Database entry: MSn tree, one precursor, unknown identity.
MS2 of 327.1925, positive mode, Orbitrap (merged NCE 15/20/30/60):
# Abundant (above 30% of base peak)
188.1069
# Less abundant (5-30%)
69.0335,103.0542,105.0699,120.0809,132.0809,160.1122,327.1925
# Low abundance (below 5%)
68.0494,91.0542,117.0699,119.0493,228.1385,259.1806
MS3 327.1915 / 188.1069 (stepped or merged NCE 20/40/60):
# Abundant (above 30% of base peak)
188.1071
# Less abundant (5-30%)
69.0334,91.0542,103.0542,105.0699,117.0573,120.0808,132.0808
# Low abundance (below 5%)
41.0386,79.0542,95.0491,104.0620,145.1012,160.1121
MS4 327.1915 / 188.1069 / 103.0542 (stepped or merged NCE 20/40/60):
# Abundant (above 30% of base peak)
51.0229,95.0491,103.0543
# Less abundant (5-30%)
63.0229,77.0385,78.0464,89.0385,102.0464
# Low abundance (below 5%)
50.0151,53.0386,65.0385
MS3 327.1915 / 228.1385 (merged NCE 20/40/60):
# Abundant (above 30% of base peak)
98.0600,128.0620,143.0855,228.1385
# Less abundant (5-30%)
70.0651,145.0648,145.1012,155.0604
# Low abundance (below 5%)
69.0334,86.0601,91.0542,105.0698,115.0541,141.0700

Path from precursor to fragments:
C17H23N6O+, minus C5H9N5 gives C12H14NO+, minus C4H7NO gives C8H7+
{"adduct": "[M+H]+", "formula": "C17H22N6O", "smiles": "CN(c1nnnn1Cc1ccc(CN2CCCC2=O)cc1)C1CC1"}
